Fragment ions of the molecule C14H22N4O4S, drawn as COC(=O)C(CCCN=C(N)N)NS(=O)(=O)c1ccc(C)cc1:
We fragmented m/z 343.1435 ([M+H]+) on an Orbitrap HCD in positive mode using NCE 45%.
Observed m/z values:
x:68.050, height:7, assignment:C4H6N+
x:70.065, height:40, assignment:C4H8N+
x:91.054, height:14, assignment:C7H7+
x:109.065, height:27
x:119.061, height:17, assignment:C7H7N2+
x:128.071, height:22, assignment:C6H10NO2+
x:155.017, height:100, assignment:C7H7O2S+
x:224.075, height:87, assignment:C11H14NO2S+
